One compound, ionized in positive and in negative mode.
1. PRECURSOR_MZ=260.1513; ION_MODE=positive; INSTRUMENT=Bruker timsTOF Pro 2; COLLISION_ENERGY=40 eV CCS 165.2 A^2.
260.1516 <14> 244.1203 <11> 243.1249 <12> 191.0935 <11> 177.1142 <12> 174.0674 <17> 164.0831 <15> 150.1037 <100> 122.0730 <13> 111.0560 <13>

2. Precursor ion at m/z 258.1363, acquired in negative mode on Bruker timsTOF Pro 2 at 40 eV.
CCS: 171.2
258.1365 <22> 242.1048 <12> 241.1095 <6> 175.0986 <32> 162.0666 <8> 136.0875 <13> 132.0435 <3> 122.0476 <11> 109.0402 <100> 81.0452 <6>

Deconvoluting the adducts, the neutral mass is 259.1440 from 260.1513 as [M+H]+; 259.1436 from 258.1363 as [M-H]-.
formula	C13H17N5O
fragments	from the [M+H]+ precursor, 244.1203 C12H14N5O+; 243.1249 C13H15N4O+; 150.1037 C8H12N3+; 122.0730 C6H8N3+; 111.0560 C5H7N2O+
smiles	Cc1cc(=O)[nH]c(CNc2ccnc(C(C)C)n2)n1
